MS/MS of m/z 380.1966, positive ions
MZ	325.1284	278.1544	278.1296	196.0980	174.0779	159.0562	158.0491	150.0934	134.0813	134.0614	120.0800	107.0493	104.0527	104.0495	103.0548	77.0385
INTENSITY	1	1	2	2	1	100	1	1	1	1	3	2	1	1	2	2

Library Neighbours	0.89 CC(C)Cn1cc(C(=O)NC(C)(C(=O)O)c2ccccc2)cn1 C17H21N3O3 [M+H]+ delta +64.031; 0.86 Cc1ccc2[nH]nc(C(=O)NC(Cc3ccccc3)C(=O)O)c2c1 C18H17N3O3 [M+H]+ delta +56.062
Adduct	[M+H]+
Formula	C22H25N3O3
Precursor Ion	C22H26N3O3+
Smiles	O(C(=O)C(Cc1ccccc1)NC(=O)c1cnn2ccc(C)cc12)C(C)(C)C
Instrument	Bruker timsTOF Pro 2
Collision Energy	40 eV
Ccs	283.3
